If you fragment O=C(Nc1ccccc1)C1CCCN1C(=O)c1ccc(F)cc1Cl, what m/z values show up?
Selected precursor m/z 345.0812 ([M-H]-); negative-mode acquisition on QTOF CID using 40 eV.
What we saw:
high, >30%	92.051
mid, 5-30%	134.033 134.037 162.035 162.041 187.051 216.044
low, <5%	67.019 93.048 106.027 160.078 190.069 252.021
